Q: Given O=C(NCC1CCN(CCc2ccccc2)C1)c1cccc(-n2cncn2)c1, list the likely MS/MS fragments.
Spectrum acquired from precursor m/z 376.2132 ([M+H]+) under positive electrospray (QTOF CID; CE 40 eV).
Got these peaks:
105.0703;100,172.0510;41,376.2133;19,188.1439;13,174.1281;11,186.1284;10,284.1507;8,174.0660;7,185.0826;6,79.0544;6,134.0968;5,158.0719;5
CCS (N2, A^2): 193.5
